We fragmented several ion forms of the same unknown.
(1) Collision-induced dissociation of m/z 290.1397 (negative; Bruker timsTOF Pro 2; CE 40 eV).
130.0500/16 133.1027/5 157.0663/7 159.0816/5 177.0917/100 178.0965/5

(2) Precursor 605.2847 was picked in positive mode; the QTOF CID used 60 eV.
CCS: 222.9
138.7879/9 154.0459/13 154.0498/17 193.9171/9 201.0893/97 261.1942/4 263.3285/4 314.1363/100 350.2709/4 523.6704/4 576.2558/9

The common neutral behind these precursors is 291.1470 from 290.1397 as [M-H]-, 291.1477 from 605.2847 as [2M+Na]+.
1. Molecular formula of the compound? C16H21NO4
2. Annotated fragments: from the [M-H]- precursor, 159.0816 C11H11O-; 157.0663 C11H9O-; 133.1027 C10H13-; 130.0500 C5H8NO3-
3. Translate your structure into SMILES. N1(C(=O)CCc2ccc(C)cc2C)CCOCC1C(=O)O
4. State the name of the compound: 4-[3-(2,4-dimethylphenyl)propanoyl]morpholine-3-carboxylic acid
